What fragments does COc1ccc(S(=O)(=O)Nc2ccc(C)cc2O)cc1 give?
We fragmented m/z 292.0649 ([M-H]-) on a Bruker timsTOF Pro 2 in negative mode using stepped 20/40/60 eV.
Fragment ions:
92.026|59 [C6H4O-]
107.050|138 [C7H7O-]
108.021|34
155.988|32 [C6H4O3S-]
171.013|999 [C7H7O3S-]
292.065|26 [C14H14NO4S-]
Collision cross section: 166.9
